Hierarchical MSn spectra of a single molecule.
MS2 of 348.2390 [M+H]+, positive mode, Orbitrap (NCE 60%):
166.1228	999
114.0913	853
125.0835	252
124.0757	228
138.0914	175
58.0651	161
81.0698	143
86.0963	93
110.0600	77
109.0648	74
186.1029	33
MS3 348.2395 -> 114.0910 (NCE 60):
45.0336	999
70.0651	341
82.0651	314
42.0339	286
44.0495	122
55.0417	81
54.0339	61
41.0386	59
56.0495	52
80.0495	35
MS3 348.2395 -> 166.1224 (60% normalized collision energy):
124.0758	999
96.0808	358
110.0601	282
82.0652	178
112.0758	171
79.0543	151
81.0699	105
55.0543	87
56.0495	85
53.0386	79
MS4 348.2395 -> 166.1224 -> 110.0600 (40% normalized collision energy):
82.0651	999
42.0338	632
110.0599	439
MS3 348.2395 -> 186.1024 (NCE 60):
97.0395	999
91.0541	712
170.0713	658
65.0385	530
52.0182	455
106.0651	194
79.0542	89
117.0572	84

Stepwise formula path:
C18H30N5O2+ -(C12H18N4O)-> C6H12NO+
C18H30N5O2+ -(C8H14N4O)-> C10H16NO+ -(C4H8)-> C6H8NO+
C18H30N5O2+ -(C7H18N2O2)-> C11H12N3+
formula	C18H29N5O2
smiles	CN(CCN1CCOCC1)C(=O)C1CCC(Nc2cnccn2)CC1
